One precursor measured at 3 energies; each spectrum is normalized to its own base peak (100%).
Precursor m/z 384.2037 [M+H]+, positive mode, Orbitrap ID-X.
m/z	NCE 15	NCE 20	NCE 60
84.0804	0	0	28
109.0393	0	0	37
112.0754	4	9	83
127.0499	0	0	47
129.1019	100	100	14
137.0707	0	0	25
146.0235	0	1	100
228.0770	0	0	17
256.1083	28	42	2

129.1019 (C6H13N2O+) dominates at low energy and 146.0235 (C8H4NO2+) at high energy.
Q: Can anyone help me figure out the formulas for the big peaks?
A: 256.1083 C14H14N3O2+; 228.0770 C12H10N3O2+; 146.0235 C8H4NO2+; 137.0707 C7H9N2O+; 129.1019 C6H13N2O+; 127.0499 C5H7N2O2+; 112.0754 C6H10NO+; 109.0393 C5H5N2O+
Q: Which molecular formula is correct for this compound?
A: C20H25N5O3
Q: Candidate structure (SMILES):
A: CCn1nc(C)cc1C(=O)Nc1ccccc1C(=O)N1CCC(C(N)=O)CC1
